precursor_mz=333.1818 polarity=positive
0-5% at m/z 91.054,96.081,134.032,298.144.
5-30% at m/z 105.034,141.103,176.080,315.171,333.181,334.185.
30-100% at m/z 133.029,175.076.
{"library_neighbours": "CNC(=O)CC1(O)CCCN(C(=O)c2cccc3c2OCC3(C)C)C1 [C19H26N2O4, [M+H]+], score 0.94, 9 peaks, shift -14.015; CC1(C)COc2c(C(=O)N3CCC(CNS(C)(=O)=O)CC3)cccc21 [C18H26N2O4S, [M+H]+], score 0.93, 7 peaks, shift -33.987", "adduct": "[M+H]+", "formula": "C18H24N2O4", "fragments": "315.171 C18H23N2O3+, 175.076 C11H11O2+, 141.103 C7H13N2O+, 133.029 C8H5O2+, 105.034 C7H5O+", "neutral_losses": "H2O (water) to 315.171", "diagnostic_ions": "105.034 = benzoyl", "groups": "amide, alcohol, benzene ring, piperidine", "name": "2-[1-(3,3-dimethyl-2,3-dihydro-1-benzofuran-7-carbonyl)-3-hydroxypiperidin-3-yl]acetamide", "smiles": "CC1(C)COc2c(C(=O)N3CCCC(O)(CC(N)=O)C3)cccc21", "instrument": "Bruker timsTOF Pro 2", "collision_energy": "20/40/60 eV combined", "ccs": "178.9"}
